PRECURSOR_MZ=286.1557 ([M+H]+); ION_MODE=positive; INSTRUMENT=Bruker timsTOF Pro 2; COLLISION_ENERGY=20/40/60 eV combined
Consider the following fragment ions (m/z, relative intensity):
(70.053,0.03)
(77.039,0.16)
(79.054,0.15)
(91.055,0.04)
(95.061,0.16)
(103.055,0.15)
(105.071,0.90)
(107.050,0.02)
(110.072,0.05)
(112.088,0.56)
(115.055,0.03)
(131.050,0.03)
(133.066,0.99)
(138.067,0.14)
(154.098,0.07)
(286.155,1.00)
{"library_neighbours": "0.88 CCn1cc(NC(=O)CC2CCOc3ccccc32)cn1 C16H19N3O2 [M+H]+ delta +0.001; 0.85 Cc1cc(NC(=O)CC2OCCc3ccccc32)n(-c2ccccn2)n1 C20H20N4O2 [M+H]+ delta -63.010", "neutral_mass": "285.1477", "candidate_formulas": "C16H19N3O2 (+2.4 ppm), C14H24NO3P (-3.4 ppm), C11H19F4N3O (+7.0 ppm), C11H25FNO4P (-7.4 ppm), C12H25ClFNO3 (-8.0 ppm); 20 CHNOPSFCl formulas within 10 ppm", "formula": "C16H19N3O2", "fragments": "138.067 C6H8N3O+, 133.066 C9H9O+, 112.088 C5H10N3+, 105.071 C8H9+, 103.055 C8H7+, 95.061 C5H7N2+, 79.054 C6H7+, 77.039 C6H5+", "smiles": "Cc1n[nH]c(C)c1NC(=O)CC1CCOc2ccccc21", "name": "2-(3,4-dihydro-2H-1-benzopyran-4-yl)-N-(3,5-dimethyl-1H-pyrazol-4-yl)acetamide"}
